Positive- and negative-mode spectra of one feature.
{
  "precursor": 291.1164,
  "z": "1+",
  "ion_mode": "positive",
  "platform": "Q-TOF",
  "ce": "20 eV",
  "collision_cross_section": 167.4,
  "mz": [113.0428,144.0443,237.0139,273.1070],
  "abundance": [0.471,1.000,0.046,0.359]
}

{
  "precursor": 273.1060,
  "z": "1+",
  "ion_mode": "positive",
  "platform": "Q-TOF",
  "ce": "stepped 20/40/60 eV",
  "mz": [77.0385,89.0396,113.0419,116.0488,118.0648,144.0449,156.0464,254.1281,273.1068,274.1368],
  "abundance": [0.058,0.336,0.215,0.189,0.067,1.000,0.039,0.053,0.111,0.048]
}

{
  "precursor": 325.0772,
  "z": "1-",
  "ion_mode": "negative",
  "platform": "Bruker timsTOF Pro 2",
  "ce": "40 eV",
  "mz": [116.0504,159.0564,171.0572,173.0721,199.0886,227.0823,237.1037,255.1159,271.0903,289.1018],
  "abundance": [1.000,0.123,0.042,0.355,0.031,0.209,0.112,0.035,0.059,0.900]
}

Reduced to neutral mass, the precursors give 290.1091 from 291.1164 as [M+H]+, 290.1093 from 273.1060 as [M+H-H2O]+, 290.1078 from 325.0772 as [M+Cl]-.
Formula: C15H18N2O2S
Fragments: from the [M+Cl]- precursor, 289.1018 C15H17N2O2S-, 227.0823 C13H11N2O2-, 173.0721 C10H9N2O-, 159.0564 C9H7N2O-, 116.0504 C8H6N-
Smiles: O=C(NCC1(O)CCSCC1)c1cc2ccccc2[nH]1
